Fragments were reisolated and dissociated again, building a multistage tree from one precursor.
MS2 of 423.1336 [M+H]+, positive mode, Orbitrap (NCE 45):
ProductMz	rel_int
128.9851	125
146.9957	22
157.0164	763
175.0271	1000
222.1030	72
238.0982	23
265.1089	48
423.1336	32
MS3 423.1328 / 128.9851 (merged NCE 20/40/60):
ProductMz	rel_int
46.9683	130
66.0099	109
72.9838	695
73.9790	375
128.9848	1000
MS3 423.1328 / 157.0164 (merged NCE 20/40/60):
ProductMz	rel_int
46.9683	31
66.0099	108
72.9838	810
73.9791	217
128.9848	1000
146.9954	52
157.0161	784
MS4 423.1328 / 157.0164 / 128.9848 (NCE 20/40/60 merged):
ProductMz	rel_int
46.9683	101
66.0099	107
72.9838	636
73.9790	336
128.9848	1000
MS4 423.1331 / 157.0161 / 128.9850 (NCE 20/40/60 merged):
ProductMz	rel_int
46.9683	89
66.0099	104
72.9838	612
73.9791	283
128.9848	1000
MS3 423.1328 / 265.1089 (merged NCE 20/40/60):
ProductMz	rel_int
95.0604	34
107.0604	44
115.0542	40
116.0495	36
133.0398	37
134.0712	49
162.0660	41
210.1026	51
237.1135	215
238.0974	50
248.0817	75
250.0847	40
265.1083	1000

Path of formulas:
C21H20ClN6O2+, minus C17H18N4O gives C4H2ClN2O+
C21H20ClN6O2+, minus C15H14N4O gives C6H6ClN2O+, minus C2H4 gives C4H2ClN2O+
C21H20ClN6O2+, minus C15H14N4O gives C6H6ClN2O+, minus C2H4 gives C4H2ClN2O+
C21H20ClN6O2+, minus C6H7ClN2O gives C15H13N4O+
formula	C21H19ClN6O2
smiles	CCn1cc(Cl)c(C(=O)N2CCc3c(nc4cc(-c5ccccc5)[nH]n4c3=O)C2)n1
